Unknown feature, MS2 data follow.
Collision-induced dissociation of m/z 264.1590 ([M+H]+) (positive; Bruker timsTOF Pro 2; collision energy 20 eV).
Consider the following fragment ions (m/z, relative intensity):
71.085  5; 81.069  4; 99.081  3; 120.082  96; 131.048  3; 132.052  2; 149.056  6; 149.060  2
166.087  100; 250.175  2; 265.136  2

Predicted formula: C15H21NO3
Give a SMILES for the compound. CC(C)CCC(=O)NC(Cc1ccccc1)C(=O)O
